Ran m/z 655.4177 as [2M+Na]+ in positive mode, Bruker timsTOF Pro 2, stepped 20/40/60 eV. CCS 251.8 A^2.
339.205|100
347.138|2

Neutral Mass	316.2151
Formula	C19H28N2O2
